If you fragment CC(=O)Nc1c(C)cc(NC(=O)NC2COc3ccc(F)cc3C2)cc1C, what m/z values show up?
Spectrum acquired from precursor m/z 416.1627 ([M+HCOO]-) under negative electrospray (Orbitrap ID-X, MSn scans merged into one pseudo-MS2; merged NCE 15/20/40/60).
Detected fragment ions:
**big peaks [>30%]** 41.9983; 177.1032; 370.1569
**mid-size peaks [5-30%]** 125.0408; 135.0928; 166.0669; 203.1189; 327.1511
